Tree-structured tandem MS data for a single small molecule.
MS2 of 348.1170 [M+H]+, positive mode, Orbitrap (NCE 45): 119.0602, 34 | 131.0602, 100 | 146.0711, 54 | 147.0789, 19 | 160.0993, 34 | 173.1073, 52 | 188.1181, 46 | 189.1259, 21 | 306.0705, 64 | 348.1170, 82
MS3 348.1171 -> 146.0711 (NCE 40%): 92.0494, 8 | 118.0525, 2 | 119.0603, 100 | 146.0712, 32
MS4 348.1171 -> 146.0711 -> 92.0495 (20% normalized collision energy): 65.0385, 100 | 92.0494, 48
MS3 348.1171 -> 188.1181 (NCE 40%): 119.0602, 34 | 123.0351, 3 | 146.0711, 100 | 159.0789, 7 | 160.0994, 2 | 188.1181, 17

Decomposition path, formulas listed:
C17H19FN3O2S+ -(C9H11FO2S)-> C8H8N3+ -(C2H2N2)-> C6H6N+
C17H19FN3O2S+ -(C6H5FO2S)-> C11H14N3+
Formula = C17H18FN3O2S
Name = 4-FLUORO-N-[(1-PROPYL-1H-1,3-BENZODIAZOL-5-YL)METHYL]BENZENE-1-SULFONAMIDE
Smiles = CCCn1cnc2cc(CNS(=O)(=O)c3ccc(F)cc3)ccc21
